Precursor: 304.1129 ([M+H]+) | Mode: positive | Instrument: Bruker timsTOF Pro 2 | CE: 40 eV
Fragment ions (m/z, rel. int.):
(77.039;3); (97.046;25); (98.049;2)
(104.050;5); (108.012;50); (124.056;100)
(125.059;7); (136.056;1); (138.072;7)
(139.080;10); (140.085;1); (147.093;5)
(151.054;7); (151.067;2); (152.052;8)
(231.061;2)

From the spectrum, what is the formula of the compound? C12H18FN3O3S. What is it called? 2-[(dimethylsulfamoyl)(methyl)amino]-N-(2-fluoro-5-methylphenyl)acetamide. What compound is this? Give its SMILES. Cc1ccc(F)c(NC(=O)CN(C)S(=O)(=O)N(C)C)c1.
